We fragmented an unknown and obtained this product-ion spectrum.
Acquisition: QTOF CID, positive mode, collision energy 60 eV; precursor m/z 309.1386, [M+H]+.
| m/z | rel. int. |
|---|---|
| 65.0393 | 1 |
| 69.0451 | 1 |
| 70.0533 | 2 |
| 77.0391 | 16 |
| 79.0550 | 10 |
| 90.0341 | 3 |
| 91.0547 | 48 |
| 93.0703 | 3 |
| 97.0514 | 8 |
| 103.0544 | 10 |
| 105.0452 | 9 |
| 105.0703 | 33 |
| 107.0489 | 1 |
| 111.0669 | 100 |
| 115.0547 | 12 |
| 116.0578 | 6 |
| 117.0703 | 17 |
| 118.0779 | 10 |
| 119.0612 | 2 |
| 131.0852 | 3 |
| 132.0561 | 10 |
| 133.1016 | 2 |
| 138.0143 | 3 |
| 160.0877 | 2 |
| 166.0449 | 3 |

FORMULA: C14H20N4O2S
NAME: 4-tert-butyl-N-(3-ethyl-1H-1,2,4-triazol-5-yl)benzene-1-sulfonamide
SMILES: CC(C)(C)c1ccc(S(=O)(=O)Nc2nc(CC)n[nH]2)cc1
